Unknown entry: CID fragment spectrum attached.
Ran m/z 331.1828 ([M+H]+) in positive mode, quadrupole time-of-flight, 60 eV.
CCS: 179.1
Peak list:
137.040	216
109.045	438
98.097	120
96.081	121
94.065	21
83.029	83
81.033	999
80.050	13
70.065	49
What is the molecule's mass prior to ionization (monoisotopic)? 330.1744
What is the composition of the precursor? C19H24FN2O2+
MS2 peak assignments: 137.040 C8H6FO+; 109.045 C7H6F+; 81.033 C5H5O+
Looking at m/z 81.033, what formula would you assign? C5H5O+
Which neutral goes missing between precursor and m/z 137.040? C11H18N2O
Are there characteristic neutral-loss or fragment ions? 109.045 = fluorobenzyl
State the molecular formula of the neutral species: C19H23FN2O2
Sum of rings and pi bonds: 9
Please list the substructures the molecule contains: amide; tertiary amine; benzene ring; piperidine; furan; aryl fluoride
Identify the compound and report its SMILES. Cc1cc(C(=O)N(Cc2ccco2)C2CCN(C)CC2)ccc1F
